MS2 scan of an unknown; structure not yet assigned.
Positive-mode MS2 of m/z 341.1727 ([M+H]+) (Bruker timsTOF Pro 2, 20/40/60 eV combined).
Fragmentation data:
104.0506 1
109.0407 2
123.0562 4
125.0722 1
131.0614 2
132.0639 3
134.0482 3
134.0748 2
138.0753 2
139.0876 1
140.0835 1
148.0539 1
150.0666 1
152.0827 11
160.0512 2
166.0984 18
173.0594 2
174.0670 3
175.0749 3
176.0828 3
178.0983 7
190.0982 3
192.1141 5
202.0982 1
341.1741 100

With [M+H]+ as the ion type, we get M = 341.1727 - 1.0073 = 340.1654.
Filtering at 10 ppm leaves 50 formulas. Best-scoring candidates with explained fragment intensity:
C14H21FN6O3 -1.4 ppm, 100%
C17H20N6O2 +1.9 ppm, 98%
C15H25N4O3P -3.0 ppm, 100%
C14H24N6O2S -8.0 ppm, 98%
Result: C17H20N6O2 (+1.9 ppm, RDBE 11). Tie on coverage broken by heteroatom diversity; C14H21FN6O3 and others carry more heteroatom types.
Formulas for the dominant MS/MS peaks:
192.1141 C10H14N3O+, loss of C7H7N3O
178.0983 C9H12N3O+, loss of C8H9N3O
176.0828 C9H10N3O+, loss of C8H11N3O
166.0984 C8H12N3O+, loss of C9H9N3O
152.0827 C7H10N3O+, loss of C10H11N3O
123.0562 C6H7N2O+, loss of C11H14N4O
Each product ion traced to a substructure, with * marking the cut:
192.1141 *CCN(CC*)c1cc(C)nc(OC)n1
123.0562 *c1cc(C)nc(OC)n1
Identity: 4-[4-(2-methoxy-6-methylpyrimidin-4-yl)piperazin-1-yl]-2,3-dihydro-1H-1,3-benzodiazol-2-one, C17H20N6O2, structure O(C)c1nc(C)cc(N2CCN(c3cccc4[nH]c(=O)[nH]c34)CC2)n1.
